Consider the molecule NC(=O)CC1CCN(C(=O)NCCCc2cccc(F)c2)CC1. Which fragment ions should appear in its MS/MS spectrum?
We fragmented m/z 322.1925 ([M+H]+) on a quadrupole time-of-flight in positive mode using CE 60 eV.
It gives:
67.0418   3 C4H5N+ / 77.0387   3 C6H5+ / 79.0544   13 C6H7+ / 80.0497   6 C5H6N+ / 81.0700   16 C6H9+ / 82.0652   100 C5H8N+ / 83.0491   10 C5H7O+ / 83.0854   2 C6H11+ / 84.0809   12 C5H10N+ / 95.0497   3 C6H7O+ / 98.0970   2 C6H12N+ / 109.0449   14 C7H6F+ / 109.0651   4 C7H9O+ / 124.0764   3 / 126.0915   12 C7H12NO+
CCS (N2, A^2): 170.2
